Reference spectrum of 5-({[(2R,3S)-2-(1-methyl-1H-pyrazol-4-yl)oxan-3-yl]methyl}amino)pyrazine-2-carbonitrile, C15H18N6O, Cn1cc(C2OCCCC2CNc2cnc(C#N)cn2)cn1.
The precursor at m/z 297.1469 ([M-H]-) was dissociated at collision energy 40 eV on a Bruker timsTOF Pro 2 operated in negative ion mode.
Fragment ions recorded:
92.025 20 C4H2N3-
107.024 5 C5H3N2O-
119.036 100 C5H3N4-
130.029 3 C8H4NO-
132.045 55 C8H6NO-
165.104 9 C9H13N2O-
171.070 3
297.143 27
